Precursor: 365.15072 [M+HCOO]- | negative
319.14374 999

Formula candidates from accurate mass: C20H20N2O2 (+0.1 ppm), C11H22FN6O2P (-0.2 ppm), C13H17FN8O (+4.9 ppm); 18 CHNOPSFCl formulas within 5 ppm. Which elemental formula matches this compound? C20H20N2O2. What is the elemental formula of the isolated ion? C21H21N2O4-. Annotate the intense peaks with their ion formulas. 319.14374 C20H19N2O2-. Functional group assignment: lactam, methoxy, benzene ring, indole. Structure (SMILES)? c1cccc2c(C3CCC(=O)N3C)c(-c3cccc(OC)c3)[nH]c12. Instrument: Orbitrap ID-X. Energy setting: NCE 15.
